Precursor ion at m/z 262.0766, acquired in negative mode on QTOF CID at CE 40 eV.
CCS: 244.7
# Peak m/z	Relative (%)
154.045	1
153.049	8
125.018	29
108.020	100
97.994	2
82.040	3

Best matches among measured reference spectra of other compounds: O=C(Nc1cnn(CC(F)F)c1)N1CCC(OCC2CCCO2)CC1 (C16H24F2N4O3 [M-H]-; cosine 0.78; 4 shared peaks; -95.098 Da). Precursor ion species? [M-H]-. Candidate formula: C11H13N5OS. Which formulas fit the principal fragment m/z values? 153.049 C7H9N2S-; 125.018 C5H5N2S-; 108.020 C4H2N3O-. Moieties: urea; pyrazole; thiazole. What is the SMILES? O=C(Nc1cc[nH]n1)Nc1nc(C2CCC2)cs1.
